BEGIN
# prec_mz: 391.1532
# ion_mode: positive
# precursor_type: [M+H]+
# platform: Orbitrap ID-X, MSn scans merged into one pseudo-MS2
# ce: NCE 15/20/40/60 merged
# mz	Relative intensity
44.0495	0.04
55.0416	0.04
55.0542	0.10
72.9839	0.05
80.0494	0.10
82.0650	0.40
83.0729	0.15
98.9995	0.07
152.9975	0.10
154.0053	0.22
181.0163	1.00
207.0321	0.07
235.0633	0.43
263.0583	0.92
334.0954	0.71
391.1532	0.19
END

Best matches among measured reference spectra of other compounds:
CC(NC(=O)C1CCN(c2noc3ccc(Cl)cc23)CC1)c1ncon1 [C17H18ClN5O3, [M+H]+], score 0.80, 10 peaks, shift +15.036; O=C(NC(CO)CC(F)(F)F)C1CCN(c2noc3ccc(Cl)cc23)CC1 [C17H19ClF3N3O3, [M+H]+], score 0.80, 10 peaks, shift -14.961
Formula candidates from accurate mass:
C19H23ClN4O3 (+0.1 ppm), C13H26F3N4O2PS (-1.8 ppm), C17H24F6OS (+1.8 ppm); 69 CHNOPSFCl formulas within 5 ppm
Formula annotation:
C19H23ClN4O3
Peak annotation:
334.0954 C16H17ClN3O3+, 263.0583 C13H12ClN2O2+, 235.0633 C12H12ClN2O+, 181.0163 C8H6ClN2O+, 154.0053 C7H5ClNO+, 83.0729 C5H9N+, 82.0650 C5H8N+, 80.0494 C5H6N+
Structural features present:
amide, benzene ring, piperidine, aryl chloride
Structure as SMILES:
CN(CC(=O)NC1CC1)C(=O)C1CCN(c2noc3ccc(Cl)cc23)CC1
